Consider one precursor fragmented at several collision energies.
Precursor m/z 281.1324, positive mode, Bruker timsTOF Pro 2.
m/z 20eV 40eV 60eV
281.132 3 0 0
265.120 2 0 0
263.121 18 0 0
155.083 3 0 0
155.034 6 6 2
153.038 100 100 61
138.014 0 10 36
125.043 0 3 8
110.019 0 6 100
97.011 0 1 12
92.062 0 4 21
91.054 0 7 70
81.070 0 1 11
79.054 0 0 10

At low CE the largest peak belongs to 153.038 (C8H9OS+); by high CE, 110.019 (C6H6S+) is largest.
{"adduct": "[M+H]+", "fragments": "263.121 C14H19N2OS+, 153.038 C8H9OS+, 138.014 C7H6OS+, 110.019 C6H6S+, 97.011 C5H5S+, 81.070 C6H9+", "formula": "C14H20N2O2S", "smiles": "CCc1sc(C(=O)NC2CCNC(=O)CC2)cc1C"}
